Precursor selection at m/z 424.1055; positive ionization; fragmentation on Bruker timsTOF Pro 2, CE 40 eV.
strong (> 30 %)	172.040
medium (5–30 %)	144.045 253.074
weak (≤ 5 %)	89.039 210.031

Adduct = [M+H]+
Formula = C18H16F3N5O2S
Groups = amide, benzene ring, pyridine, trifluoromethyl
Smiles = O=C(c1c[nH]c(=O)c2ccccc12)N1CCCN(c2nnc(C(F)(F)F)s2)CC1
